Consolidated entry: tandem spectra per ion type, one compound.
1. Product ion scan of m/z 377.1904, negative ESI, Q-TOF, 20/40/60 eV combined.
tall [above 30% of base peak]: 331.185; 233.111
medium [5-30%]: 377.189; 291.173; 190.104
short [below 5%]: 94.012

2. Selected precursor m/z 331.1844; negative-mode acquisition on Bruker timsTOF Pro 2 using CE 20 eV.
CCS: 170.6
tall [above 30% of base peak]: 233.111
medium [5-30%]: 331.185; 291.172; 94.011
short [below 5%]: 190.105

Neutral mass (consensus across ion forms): 332.1922 from 377.1904 as [M+HCOO]-; 332.1917 from 331.1844 as [M-H]-
1. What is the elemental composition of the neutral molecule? C16H26F2N2O3
2. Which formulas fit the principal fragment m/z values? from the [M+HCOO]- precursor, 331.185 C16H25F2N2O3-, 233.111 C10H15F2N2O2-, 94.012 C2H2F2NO-
3. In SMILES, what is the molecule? NC(=O)CC1CCCN(C(=O)C(F)(F)C2(O)CCCCC2)CC1
